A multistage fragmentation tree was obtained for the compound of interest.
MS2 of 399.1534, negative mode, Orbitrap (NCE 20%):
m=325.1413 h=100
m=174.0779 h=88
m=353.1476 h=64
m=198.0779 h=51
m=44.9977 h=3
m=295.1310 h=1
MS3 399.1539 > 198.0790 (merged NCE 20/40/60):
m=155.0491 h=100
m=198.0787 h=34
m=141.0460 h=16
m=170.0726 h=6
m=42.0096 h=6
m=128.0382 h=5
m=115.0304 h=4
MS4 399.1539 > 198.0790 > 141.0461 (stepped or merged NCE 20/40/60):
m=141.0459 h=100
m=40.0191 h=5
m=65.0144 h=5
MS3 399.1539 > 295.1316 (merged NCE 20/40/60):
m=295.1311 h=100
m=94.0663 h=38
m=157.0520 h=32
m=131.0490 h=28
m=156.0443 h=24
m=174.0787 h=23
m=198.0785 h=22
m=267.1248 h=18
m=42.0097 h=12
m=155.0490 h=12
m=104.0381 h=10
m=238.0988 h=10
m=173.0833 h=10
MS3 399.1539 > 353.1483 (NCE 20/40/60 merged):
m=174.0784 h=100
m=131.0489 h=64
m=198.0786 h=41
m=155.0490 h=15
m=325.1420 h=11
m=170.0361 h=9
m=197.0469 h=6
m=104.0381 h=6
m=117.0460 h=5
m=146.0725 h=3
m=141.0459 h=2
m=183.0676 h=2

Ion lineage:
C17H19N8O4- -(CH2O2)-> C16H17N8O2-
What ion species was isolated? [M+HCOO]-
Formula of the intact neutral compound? C16H18N8O2
Can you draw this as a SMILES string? Cn1nnnc1-c1cccc(NC(=O)c2cn(CC3(C)COC3)nn2)c1
